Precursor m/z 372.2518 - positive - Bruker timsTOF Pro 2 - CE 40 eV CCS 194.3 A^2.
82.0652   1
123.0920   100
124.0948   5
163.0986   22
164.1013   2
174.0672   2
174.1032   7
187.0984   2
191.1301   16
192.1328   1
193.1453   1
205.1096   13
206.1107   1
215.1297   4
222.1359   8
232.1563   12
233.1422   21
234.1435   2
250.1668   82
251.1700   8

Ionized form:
[M+H]+
Formula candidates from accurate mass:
C19H29N7O (+3.1 ppm), C14H35FN5O3P (-4.4 ppm), C15H35ClFN5O2 (-4.9 ppm), C14H29F4N7 (+6.6 ppm); 25 CHNOPSFCl formulas within 10 ppm
Which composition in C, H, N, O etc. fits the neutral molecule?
C19H29N7O
Structure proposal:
CNC(=O)c1nc(C)c(C)c(N2CCC(NC(C)c3cc(C)n(C)n3)C2)n1
